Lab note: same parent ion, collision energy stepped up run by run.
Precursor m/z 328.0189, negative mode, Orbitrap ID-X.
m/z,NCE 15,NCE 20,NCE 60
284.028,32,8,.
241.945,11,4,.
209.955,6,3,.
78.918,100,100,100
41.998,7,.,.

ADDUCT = [M-H]-
FRAGMENTS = 241.945 C8H5BrNO3-
FORMULA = C13H16BrNO4
SMILES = CC(C)(C)OC(=O)NC(C(=O)O)c1ccccc1Br
